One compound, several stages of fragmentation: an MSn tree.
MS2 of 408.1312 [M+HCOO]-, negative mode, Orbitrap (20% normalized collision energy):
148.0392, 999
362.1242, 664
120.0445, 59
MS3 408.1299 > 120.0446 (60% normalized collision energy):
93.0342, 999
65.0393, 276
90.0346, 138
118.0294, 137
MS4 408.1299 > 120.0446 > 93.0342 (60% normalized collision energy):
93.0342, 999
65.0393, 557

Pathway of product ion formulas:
C20H18N5O5- -(C13H12N4O4)-> C7H6NO- -(CHN)-> C6H5O-
{"formula": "C19H17N5O3", "smiles": "Cn1nc(-c2cccnc2)cc1CNC(=O)Cn1c(=O)oc2ccccc21"}
